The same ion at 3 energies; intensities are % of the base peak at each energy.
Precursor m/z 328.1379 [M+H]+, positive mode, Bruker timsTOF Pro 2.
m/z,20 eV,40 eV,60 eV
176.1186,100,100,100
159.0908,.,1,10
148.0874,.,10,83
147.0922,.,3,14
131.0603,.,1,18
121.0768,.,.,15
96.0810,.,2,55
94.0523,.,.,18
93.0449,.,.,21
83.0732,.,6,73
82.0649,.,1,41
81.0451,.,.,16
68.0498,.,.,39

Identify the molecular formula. C14H16F3N5O. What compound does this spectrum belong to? 2-({2-[5-(2,2,2-trifluoroethyl)-1,3,4-oxadiazol-2-yl]piperidin-1-yl}methyl)pyrimidine. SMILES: FC(F)(F)Cc1nnc(C2CCCCN2Cc2ncccn2)o1.
